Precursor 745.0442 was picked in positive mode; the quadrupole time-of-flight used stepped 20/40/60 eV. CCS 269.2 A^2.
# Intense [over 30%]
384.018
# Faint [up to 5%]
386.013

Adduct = [2M+Na]+
Formula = C16H12ClN3O3S
